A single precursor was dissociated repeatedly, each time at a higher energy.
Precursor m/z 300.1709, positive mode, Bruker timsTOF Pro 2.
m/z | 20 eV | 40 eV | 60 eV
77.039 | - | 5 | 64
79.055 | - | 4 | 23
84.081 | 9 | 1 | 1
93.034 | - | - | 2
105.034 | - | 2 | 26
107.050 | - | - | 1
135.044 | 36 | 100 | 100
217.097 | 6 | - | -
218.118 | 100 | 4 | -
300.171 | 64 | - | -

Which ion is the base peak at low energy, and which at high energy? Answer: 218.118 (C13H16NO2+) and 135.044 (C8H7O2+), respectively.
1. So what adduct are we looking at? [M+H]+
2. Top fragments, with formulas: 218.118 C13H16NO2+, 135.044 C8H7O2+, 105.034 C7H5O+, 79.055 C6H7+, 77.039 C6H5+
3. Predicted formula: C17H21N3O2
4. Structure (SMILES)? Cc1cnn(C2CCCN(Cc3cccc4c3OCO4)C2)c1
